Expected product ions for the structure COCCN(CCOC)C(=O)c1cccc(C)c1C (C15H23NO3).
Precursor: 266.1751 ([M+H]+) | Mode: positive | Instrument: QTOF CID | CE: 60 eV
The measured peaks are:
77.039:88[C6H5+] 79.055:64 103.055:48[C8H7+] 105.071:100[C8H9+] 133.066:6[C9H9O+]
